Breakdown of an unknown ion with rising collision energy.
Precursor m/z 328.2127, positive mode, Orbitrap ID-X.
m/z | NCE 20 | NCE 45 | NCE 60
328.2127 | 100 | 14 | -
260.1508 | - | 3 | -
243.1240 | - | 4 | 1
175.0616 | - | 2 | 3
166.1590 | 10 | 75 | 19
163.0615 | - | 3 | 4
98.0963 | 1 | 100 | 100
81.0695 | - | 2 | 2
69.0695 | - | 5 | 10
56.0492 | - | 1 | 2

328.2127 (C18H26N5O+) is most intense at low collision energy but is overtaken by 98.0963 (C6H12N+) at high collision energy.
ADDUCT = [M+H]+
FRAGMENTS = 166.1590 C11H20N+; 98.0963 C6H12N+
FORMULA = C18H25N5O
SMILES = O=c1ccc(-n2cccn2)nn1CC1CCN(C2CCCC2)CC1
